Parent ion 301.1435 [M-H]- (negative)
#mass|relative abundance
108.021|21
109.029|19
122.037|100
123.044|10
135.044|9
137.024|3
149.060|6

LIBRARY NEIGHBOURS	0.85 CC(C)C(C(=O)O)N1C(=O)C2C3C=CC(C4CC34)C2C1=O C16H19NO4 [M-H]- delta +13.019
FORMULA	C18H22O4
CLASS	Lignans, neolignans and related compounds / Dibenzylbutane lignans
SMILES	CC(Cc1ccc(O)c(O)c1)C(C)Cc1ccc(O)c(O)c1
NAME	Masoprocol
MAIN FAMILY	Zygophyllaceae
INSTRUMENT	Orbitrap ID-X
COLLISION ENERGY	60% (normalized)
